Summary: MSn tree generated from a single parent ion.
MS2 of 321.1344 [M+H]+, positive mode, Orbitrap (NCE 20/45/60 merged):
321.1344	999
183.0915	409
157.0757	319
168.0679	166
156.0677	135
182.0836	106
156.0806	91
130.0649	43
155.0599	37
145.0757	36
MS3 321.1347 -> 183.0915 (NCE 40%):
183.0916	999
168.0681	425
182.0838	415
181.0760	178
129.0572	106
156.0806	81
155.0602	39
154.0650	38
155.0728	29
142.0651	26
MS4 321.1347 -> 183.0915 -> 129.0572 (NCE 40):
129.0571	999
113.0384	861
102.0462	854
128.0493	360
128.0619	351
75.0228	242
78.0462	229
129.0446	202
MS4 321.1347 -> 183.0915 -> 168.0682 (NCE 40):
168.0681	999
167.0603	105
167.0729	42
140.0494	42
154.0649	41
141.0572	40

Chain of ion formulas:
C18H17N4O2+ -(C6H6N2O2)-> C12H11N2+ -(C3H4N)-> C9H7N+
C18H17N4O2+ -(C6H6N2O2)-> C12H11N2+ -(CH3)-> C11H8N2+
1. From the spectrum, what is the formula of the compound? C18H16N4O2
2. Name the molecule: 4-{[1-(quinolin-4-yl)azetidin-3-yl]oxy}pyridine-2-carboxamide
3. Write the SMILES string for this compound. NC(=O)c1cc(OC2CN(c3ccnc4ccccc34)C2)ccn1
